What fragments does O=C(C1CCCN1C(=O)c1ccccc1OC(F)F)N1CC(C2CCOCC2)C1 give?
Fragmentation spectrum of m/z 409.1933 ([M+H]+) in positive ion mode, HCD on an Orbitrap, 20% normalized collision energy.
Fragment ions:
171.025 19 C8H5F2O2+
240.083 100 C12H12F2NO2+
268.078 46 C13H12F2NO3+
409.193 8 C21H27F2N2O4+
